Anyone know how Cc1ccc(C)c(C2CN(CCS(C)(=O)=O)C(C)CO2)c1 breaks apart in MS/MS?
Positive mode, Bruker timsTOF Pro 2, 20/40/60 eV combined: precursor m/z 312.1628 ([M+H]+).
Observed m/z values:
130.0785  13 (C10H10+); 131.0832  8; 145.0917  8 (C7H15NS+); 147.1052  22 (C10H13N+); 160.1129  8 (C11H14N+); 174.1285  9 (C12H16N+); 254.1213  42 (C13H20NO2S+); 312.1635  100 (C16H26NO3S+)
CCS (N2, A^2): 175.1
